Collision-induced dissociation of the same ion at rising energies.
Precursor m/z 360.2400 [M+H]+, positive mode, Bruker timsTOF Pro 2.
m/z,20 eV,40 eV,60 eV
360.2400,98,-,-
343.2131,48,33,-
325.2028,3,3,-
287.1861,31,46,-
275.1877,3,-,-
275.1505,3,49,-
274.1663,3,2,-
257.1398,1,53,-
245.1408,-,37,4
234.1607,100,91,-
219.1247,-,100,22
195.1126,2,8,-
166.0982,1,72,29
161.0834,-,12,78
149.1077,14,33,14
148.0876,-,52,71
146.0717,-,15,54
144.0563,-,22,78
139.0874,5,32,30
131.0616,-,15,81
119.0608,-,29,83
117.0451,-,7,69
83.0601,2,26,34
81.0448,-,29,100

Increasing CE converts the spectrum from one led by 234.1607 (C13H20N3O+) to one led by 81.0448 (C4H5N2+).
Formula: C19H29N5O2
Smiles: C1(NCc2ccnn2C2CCCC2)CCOC1c1cnn(CCOC)c1
